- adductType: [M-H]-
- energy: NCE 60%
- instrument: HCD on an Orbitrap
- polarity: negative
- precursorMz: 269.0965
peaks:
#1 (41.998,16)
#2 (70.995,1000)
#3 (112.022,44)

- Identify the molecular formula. C12H18N2O3S
- Predicted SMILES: Cc1nc(C)sc1C(=O)NC(C(=O)O)C(C)CC
